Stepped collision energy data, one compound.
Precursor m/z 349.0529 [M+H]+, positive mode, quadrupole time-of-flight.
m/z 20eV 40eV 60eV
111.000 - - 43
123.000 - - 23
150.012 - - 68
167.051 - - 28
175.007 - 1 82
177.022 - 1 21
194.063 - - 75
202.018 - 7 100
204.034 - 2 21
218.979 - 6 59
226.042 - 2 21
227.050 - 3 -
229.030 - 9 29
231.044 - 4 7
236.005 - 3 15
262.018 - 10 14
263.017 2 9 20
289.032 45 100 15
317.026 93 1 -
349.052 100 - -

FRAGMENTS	317.026 C14H10ClN4OS+, 289.032 C13H10ClN4S+, 263.017 C11H8ClN4S+, 175.007 C7H3N4S+
FORMULA	C15H13ClN4O2S
SMILES	COC(=O)C(C)Sc1ncnc2c1cnn2-c1ccc(Cl)cc1
NAME	methyl 2-{[1-(4-chlorophenyl)-1H-pyrazolo[3,4-d]pyrimidin-4-yl]sulfanyl}propanoate
